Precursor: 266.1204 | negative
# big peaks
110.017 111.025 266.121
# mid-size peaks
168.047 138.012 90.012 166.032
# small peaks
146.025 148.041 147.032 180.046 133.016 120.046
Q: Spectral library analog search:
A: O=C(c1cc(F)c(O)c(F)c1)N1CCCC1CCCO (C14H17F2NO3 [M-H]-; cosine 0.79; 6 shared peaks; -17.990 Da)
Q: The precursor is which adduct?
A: [M-H]-
Q: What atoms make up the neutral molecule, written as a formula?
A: C14H18FNO3
Q: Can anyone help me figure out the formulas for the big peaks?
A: 168.047 C8H7FNO2-; 166.032 C8H5FNO2-; 146.025 C8H4NO2-; 138.012 C7H3FO2-; 111.025 C6H4FO-; 110.017 C6H3FO-
Q: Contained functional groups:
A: amide, phenol, alcohol, benzene ring, aryl fluoride
Q: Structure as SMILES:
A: CN(C(=O)c1ccc(O)cc1F)C1CCC(O)CC1
Q: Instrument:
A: Bruker timsTOF Pro 2
Q: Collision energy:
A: 40 eV
Q: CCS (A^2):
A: 165.9
